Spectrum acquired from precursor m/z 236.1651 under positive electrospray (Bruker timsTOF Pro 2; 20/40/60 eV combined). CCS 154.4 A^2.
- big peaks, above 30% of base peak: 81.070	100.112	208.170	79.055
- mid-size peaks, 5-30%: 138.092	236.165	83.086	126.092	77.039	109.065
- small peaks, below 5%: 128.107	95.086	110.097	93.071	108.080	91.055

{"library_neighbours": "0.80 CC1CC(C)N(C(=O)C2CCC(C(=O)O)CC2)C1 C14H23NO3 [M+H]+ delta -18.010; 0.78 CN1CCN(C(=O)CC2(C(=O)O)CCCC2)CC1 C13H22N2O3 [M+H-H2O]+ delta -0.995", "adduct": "[M+H-H2O]+", "candidate_formulas": "C14H23NO3 (+2.3 ppm), C12H25F2NS (+3.2 ppm), C12H20FN5 (-7.4 ppm), C7H20FN7O2 (+8.4 ppm); 8 CHNOPSFCl formulas within 10 ppm", "formula": "C14H23NO3", "precursor_ion": "C14H22NO2+", "fragments": "208.170 C13H22NO+; 138.092 C8H12NO+; 100.112 C6H14N+; 81.070 C6H9+; 79.055 C6H7+", "name": "2-{[(cyclohex-3-en-1-yl)formamido]methyl}-2-ethylbutanoic acid", "smiles": "CCC(CC)(CNC(=O)C1CC=CCC1)C(=O)O"}
